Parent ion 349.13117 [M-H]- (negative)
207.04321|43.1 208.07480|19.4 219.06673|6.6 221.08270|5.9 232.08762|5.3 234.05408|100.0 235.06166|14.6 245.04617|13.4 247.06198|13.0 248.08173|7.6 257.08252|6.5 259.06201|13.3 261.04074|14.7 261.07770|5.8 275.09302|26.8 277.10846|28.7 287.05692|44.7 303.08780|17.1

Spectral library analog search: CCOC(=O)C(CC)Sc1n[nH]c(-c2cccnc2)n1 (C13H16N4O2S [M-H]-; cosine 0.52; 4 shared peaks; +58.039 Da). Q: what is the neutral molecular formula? C19H18N4O3. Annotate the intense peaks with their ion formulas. 287.05692 C16H7N4O2-; 277.10846 C16H13N4O-; 275.09302 C16H11N4O-; 208.07480 C12H8N4-; 207.04321 C12H5N3O-. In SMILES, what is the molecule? C=C(C)C(=O)Nc1cccc(-c2ncnc3[nH]cc(C(=O)OCC)c23)c1. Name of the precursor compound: JAK3-IN-6. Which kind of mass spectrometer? Orbitrap ID-X. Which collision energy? NCE 60.
